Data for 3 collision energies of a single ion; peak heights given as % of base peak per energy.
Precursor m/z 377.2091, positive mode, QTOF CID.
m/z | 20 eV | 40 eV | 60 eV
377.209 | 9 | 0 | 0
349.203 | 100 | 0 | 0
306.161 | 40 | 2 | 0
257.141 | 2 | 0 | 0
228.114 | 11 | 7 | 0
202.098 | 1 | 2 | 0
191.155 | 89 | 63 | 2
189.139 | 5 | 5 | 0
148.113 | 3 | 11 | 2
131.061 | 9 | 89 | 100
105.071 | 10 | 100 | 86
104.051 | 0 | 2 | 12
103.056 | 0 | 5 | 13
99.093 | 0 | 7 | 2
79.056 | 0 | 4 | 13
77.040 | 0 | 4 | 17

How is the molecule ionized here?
[M+H]+
Can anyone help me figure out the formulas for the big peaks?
191.155 C12H19N2+; 148.113 C10H14N+; 105.071 C8H9+; 104.051 C7H6N+; 103.056 C8H7+; 79.056 C6H7+; 77.040 C6H5+
Formula:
C21H24N6O
SMILES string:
O=C(Cc1ccc(-n2cnnn2)cc1)N1CCN(CCc2ccccc2)CC1
